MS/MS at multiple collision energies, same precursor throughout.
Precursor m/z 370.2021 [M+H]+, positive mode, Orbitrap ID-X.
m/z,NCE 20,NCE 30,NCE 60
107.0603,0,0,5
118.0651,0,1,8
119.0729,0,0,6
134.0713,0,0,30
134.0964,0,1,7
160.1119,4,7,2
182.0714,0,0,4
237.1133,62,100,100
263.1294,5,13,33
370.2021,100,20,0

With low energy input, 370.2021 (C23H24N5+) is the prominent product ion; with high energy input, 237.1133 (C14H13N4+) is.
{"formula": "C23H23N5", "smiles": "Cc1ccccc1N1CCN(c2nccn3nc(-c4ccccc4)cc23)CC1", "name": "1-(2-METHYLPHENYL)-4-{2-PHENYLPYRAZOLO[1,5-A]PYRAZIN-4-YL}PIPERAZINE"}
